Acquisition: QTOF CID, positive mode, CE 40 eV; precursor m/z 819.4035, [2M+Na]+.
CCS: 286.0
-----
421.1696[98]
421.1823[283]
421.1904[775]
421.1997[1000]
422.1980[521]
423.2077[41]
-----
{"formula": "C20H26N6O3"}
